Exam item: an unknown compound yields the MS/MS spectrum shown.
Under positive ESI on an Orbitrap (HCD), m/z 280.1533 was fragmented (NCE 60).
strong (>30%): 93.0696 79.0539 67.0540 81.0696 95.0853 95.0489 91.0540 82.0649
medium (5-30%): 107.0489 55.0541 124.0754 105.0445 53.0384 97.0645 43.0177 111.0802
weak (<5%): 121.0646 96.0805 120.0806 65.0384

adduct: [M+H]+
formula: C15H21NO4
groups: carboxylic acid, amide
smiles: O=C(NC1CC=CCC1C(=O)O)C1CCC2CC1CO2
